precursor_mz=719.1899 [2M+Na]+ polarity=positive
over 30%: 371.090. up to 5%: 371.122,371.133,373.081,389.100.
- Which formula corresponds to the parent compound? C16H17ClN4O3
- Molecular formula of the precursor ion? C32H34Cl2N8NaO6+
- Which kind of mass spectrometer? Bruker timsTOF Pro 2
- Collision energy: 60 eV
- Collision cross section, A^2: 268.8
